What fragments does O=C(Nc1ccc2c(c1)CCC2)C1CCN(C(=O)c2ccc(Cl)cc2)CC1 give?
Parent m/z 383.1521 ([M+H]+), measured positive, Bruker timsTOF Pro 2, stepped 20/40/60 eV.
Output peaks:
strong (>30%): 138.996 250.063 383.152
medium (5-30%): 111.000 222.069
weak (<5%): 134.097 184.113
CCS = 199.1
